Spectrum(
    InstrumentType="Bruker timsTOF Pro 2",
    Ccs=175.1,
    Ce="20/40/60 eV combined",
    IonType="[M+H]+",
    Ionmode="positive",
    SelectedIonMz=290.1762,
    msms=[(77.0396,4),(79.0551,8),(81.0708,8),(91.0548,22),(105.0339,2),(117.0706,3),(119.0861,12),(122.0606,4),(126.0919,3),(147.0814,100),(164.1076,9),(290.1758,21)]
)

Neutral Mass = 289.1678
Candidate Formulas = C17H23NO3 (+3.9 ppm), C15H25F2NS (+4.7 ppm), C11H24N5O2P (+7.5 ppm), C12H23F4NO2 (+8.4 ppm); 12 CHNOPSFCl formulas within 10 ppm
Formula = C17H23NO3
Fragments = 164.1076 C10H14NO+, 147.0814 C10H11O+, 122.0606 C7H8NO+, 119.0861 C9H11+, 91.0548 C7H7+, 81.0708 C6H9+, 79.0551 C6H7+, 77.0396 C6H5+
Diagnostic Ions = 105.0339 = benzoyl, 91.0548 = benzyl/tropylium, 77.0396 = phenyl
Smiles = CC(C)c1cccc(C(=O)NC2CCC(C(=O)O)CC2)c1
